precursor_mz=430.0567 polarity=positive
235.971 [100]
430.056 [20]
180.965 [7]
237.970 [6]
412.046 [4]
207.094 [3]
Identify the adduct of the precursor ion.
[M+H]+
Assigned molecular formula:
C20H17BrFN3O2
Precursor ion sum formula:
C20H18BrFN3O2+
Interpreted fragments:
412.046 C20H16BrFN3O+; 235.971 C10H7BrNO+
Mass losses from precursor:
H2O (water) to 412.046
What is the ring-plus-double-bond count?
13
In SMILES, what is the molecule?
CN1C(=O)CCN(Cc2ncc(-c3ccccc3Br)o2)c2ccc(F)cc21
Instrument:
Bruker timsTOF Pro 2
Collision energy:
20 eV
Collision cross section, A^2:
191.0
